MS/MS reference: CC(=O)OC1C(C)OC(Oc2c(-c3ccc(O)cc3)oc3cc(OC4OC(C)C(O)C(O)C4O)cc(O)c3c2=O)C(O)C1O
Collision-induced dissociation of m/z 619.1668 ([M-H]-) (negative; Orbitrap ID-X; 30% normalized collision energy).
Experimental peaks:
283.0231 11 C15H7O6-
285.0391 100 C15H9O6-
430.0896 29 C21H18O10-
431.0972 44 C21H19O10-
